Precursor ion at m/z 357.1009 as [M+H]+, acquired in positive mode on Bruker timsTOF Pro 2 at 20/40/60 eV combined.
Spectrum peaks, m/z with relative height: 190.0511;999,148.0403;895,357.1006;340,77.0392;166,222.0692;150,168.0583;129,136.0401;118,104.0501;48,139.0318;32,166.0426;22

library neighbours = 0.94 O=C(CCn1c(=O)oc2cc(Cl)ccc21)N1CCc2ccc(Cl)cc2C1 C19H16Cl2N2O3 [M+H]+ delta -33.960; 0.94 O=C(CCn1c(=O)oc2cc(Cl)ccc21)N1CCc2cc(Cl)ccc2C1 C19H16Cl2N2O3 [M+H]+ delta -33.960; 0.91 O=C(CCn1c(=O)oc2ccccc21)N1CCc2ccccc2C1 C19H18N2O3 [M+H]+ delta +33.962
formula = C19H17ClN2O3
diagnostic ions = 77.0392 = phenyl
groups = amide, benzene ring, aryl chloride
smiles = O=C(CCn1c(=O)oc2ccccc21)N1CCc2ccc(Cl)cc2C1
